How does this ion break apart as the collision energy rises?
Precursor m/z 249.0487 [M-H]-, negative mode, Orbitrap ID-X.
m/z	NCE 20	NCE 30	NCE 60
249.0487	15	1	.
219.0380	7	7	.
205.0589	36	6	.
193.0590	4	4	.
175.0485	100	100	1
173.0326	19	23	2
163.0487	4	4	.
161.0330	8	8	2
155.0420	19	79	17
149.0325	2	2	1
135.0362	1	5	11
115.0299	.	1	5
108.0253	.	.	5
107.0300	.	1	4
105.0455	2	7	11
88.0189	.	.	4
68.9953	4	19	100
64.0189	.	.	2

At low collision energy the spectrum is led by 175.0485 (C7H6F3N2-); at high energy, 68.9953 (CF3-) takes over.
Can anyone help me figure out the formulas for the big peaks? 205.0589 C8H8F3N2O-; 175.0485 C7H6F3N2-; 173.0326 C7H4F3N2-; 155.0420 C7H5F2N2-; 105.0455 C6H5N2-; 68.9953 CF3-
What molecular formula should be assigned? C9H9F3N2O3
2D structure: O=C(O)Cn1nc(C(F)(F)F)c2c1CCOC2
